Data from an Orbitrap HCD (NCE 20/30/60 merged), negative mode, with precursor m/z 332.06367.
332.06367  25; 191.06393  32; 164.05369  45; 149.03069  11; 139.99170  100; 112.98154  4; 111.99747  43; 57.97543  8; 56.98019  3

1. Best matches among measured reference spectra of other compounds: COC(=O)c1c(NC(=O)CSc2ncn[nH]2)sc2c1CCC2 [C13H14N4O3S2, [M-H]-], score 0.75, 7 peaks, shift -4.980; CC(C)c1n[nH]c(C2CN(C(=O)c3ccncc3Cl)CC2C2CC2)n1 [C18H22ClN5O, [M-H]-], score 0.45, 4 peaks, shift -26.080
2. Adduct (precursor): [M-H]-
3. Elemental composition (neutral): C14H15N5OS2
4. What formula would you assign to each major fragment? 164.05369 C9H10NS-, 139.99170 C4H2N3OS-, 111.99747 C3H2N3S-
5. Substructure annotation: amide; nitrile; thioether; thiophene
6. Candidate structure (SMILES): CC1CCc2c(sc(NC(=O)CSc3ncn[nH]3)c2C#N)C1
